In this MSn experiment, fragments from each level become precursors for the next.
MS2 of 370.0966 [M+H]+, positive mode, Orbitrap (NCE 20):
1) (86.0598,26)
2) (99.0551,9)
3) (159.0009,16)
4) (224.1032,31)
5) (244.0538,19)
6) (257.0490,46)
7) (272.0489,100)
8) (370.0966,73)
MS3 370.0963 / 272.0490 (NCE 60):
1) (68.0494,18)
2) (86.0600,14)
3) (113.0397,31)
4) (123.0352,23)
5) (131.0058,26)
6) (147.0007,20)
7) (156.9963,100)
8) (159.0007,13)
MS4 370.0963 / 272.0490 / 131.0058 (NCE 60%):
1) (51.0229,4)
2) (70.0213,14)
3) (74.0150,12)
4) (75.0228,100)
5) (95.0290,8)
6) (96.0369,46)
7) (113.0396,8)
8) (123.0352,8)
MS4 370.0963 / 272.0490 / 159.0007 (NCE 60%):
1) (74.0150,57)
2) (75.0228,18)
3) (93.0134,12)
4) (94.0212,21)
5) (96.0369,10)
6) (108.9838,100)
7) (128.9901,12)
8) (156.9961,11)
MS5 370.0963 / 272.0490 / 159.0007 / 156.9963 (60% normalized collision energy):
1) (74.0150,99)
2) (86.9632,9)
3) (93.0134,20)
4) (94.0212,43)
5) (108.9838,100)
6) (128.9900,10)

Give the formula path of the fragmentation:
C16H18ClFN3O4+, minus C4H6N2O gives C12H12ClFNO3+, minus C6H7NO3 gives C6H5ClF+
C16H18ClFN3O4+, minus C4H6N2O gives C12H12ClFNO3+, minus C5H7NO2 gives C7H5ClFO+
formula	C16H17ClFN3O4
smiles	CCc1nnc(C2CC(O)CN2C(=O)COc2ccc(F)c(Cl)c2)o1
